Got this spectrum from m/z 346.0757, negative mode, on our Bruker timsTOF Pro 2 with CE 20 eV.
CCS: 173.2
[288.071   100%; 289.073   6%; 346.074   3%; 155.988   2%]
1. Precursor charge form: [M-H]-
2. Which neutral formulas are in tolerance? C17H17NO5S (+0.7 ppm), C9H21N3O7S2 (+2.5 ppm), C18H18FNOS2 (+4.6 ppm), C15H11F6N3 (-7.9 ppm), C12H15ClFN5O4 (+9.6 ppm); 84 CHNOPSFCl formulas within 10 ppm
3. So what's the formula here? C17H17NO5S
4. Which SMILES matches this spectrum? O=C(O)COc1ccc(S(=O)(=O)Nc2ccc3c(c2)CCC3)cc1
